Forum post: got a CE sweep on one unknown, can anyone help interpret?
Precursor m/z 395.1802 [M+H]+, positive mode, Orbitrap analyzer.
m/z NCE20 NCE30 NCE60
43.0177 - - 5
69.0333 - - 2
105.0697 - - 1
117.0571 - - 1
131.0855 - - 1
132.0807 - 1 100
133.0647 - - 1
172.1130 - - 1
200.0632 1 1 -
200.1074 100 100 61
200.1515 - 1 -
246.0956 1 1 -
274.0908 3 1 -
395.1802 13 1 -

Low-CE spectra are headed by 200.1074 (C13H14NO+); high-CE spectra are headed by 132.0807 (C9H10N+).
- Best-fit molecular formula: C23H26N2O2S
- Which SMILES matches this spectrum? C(SCc1nc(-c2ccc(CC)cc2)oc1C)C(=O)NCCc1ccccc1
- Name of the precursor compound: iCRT3
